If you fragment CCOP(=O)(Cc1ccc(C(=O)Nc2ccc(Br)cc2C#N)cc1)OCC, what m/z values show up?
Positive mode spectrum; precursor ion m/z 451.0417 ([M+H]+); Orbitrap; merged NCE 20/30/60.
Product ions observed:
Major: [91.054 [C7H7+] 118.041 173.036 199.015 394.980 [C15H13BrN2O4P+]]
Moderate: [181.005 194.955 [C7H4BrN2+] 222.950 [C8H4BrN2O+]]
